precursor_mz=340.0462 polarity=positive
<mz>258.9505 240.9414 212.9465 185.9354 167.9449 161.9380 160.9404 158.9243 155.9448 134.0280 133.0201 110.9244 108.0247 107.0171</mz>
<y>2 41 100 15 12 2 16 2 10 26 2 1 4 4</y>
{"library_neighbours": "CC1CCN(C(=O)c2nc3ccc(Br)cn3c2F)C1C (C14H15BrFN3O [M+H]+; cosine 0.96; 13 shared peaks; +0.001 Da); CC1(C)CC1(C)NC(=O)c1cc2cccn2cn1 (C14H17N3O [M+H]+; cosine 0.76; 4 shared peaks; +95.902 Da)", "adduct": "[M+H]+", "formula": "C14H15BrFN3O", "fragments": "240.9414 C8H3BrFN2O+, 212.9465 C7H3BrFN2+, 134.0280 C7H3FN2+", "rdbe": "8", "smiles": "CC1(C)CCN(C(=O)c2nc3ccc(Br)cn3c2F)C1", "instrument": "Bruker timsTOF Pro 2", "collision_energy": "60 eV", "ccs": "166.6"}
